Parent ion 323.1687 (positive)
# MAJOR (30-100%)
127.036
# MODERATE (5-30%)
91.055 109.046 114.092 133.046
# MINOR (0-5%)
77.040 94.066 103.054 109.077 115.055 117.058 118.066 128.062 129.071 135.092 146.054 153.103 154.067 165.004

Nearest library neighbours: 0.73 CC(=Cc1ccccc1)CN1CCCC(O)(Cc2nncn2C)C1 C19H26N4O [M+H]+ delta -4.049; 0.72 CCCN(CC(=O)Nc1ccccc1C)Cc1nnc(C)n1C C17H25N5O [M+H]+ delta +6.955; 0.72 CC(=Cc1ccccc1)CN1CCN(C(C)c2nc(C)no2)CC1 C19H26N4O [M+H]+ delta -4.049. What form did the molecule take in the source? [M+H]+. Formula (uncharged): C16H20F2N4O. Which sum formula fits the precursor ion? C16H21F2N4O+. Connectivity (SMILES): OC1CCN(Cc2cn(CC(F)(F)c3ccccc3)nn2)CC1. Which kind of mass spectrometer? Bruker timsTOF Pro 2. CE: 60 eV. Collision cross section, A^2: 179.0.
